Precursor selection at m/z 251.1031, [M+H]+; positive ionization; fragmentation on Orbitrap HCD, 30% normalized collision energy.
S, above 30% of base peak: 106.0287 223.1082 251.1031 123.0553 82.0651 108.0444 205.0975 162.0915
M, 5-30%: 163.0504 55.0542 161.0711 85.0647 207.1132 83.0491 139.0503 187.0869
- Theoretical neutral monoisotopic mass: 250.0954
- Annotate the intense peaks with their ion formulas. 223.1082 C11H15N2O3+; 123.0553 C6H7N2O+; 108.0444 C6H6NO+; 106.0287 C6H4NO+; 82.0651 C5H8N+
- Molecular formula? C12H14N2O4
- Moieties: carboxylic acid; amide; pyridine
- Can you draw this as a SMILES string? O=C(NCC1CCCO1)c1ccnc(C(=O)O)c1
